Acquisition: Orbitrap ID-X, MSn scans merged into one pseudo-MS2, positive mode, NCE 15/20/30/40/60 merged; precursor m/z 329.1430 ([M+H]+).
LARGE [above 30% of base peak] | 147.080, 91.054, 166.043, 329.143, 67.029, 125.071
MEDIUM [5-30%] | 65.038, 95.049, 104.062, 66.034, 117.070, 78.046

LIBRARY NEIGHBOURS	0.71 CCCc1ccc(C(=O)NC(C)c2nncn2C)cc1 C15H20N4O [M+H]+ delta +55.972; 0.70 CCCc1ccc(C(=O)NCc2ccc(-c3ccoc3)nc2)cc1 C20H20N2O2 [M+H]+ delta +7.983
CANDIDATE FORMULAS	C17H20N4OS (-0.2 ppm), C16H22ClFN2O2 (+1.0 ppm), C12H20F4N4S (+3.8 ppm), C12H15F3N8 (-4.4 ppm); 23 CHNOPSFCl formulas within 5 ppm
FORMULA	C17H20N4OS
FRAGMENTS	166.043 C7H8N3S+; 147.080 C10H11O+; 91.054 C7H7+
SMILES	Cc1cc(C)nc(NC(=S)NC(=O)c2ccc(C(C)C)cc2)n1
